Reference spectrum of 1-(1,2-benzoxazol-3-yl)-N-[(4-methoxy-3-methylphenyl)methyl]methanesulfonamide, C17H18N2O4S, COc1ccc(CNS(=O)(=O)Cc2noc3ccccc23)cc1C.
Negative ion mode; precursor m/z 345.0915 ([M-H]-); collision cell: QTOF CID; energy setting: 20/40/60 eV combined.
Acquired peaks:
93.034,7%|117.033,4% (C8H5O-)|118.029,36% (C7H4NO-)|132.045,9% (C8H6NO-)|134.061,7% (C8H8NO-)|148.039,2%|237.092,3%|238.099,34%|253.123,33%|254.119,2%|281.130,100%|345.091,15% (C17H17N2O4S-).
CCS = 182.4
